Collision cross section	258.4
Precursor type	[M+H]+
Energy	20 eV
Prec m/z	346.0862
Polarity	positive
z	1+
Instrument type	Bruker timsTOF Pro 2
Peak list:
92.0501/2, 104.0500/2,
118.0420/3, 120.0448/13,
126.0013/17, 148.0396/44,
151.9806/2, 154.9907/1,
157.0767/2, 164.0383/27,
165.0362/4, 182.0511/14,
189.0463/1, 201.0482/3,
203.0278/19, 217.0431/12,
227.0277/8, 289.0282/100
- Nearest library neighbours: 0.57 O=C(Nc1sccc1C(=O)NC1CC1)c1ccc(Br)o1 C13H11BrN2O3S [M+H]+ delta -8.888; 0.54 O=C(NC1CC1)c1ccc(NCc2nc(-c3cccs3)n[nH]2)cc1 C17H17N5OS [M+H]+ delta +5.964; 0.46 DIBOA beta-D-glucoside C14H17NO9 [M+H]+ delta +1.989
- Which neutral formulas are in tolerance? C16H15N3O4S (+1.7 ppm), C11H16ClN7O2S (+4.2 ppm), C18H16ClNO4 (+6.2 ppm), C11H21FNO6PS (-6.4 ppm), C21H15NO2S (-9.9 ppm); 89 CHNOPSFCl formulas within 10 ppm
- Molecular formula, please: C16H15N3O4S
- Interpreted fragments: 289.0282 C13H9N2O4S+; 203.0278 C10H7N2OS+; 148.0396 C8H6NO2+
- Identify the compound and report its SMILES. Cc1ccc([N+](=O)[O-])c(C(=O)Nc2sccc2C(=O)NC2CC2)c1
